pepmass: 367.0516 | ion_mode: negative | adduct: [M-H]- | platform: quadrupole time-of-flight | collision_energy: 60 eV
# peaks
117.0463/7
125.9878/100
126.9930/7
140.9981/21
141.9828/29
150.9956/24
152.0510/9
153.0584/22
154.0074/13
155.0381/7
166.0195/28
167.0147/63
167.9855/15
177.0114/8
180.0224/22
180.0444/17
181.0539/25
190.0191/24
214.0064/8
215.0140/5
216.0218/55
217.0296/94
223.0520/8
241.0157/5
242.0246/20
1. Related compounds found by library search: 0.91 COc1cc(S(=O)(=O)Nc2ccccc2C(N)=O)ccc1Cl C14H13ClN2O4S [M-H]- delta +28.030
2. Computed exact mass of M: 368.0598
3. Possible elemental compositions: C13H19F2N2O2PS2 (-1.3 ppm), C11H15Cl2F5N4 (-1.4 ppm), C16H17ClN2O4S (-2.4 ppm), C12H18ClF4O4P (+5.8 ppm); 176 CHNOPSFCl formulas within 10 ppm
4. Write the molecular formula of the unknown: C16H17ClN2O4S
5. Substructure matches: amide, aniline nitrogen, sulfonamide, benzene ring, aryl chloride
6. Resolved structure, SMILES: c1cc(Cl)c(OCCC)cc1S(=O)(=O)Nc1ccccc1C(N)=O
